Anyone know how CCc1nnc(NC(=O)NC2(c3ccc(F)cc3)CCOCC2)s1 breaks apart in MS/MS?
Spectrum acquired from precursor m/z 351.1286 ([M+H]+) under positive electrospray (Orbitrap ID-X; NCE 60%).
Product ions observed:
peak,mz,intensity
1,130.0430,100
2,75.0008,56
3,109.0445,43
4,121.0445,24
5,149.0758,20
6,113.0165,14
7,123.0601,13
8,88.0212,12
